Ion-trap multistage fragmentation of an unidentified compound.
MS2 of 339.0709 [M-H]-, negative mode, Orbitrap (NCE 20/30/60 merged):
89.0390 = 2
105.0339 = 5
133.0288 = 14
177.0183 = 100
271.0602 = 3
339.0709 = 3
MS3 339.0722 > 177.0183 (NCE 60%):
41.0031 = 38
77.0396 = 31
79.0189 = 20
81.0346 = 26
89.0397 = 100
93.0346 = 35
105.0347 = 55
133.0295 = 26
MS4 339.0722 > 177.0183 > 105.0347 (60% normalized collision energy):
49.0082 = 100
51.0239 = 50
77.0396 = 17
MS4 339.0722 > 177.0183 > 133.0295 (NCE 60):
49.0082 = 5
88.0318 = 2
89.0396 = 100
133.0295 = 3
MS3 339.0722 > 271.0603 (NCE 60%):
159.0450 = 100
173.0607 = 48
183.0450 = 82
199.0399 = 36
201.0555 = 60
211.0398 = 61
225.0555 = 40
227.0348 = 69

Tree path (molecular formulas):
C15H15O9- -(C6H10O5)-> C9H5O4- -(CO2)-> C8H5O2-
C15H15O9- -(H4O4)-> C15H11O5-
What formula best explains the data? C15H16O9
Compound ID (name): Cichoriin
2D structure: O=c1ccc2cc(O)c(OC3OC(CO)C(O)C(O)C3O)cc2o1
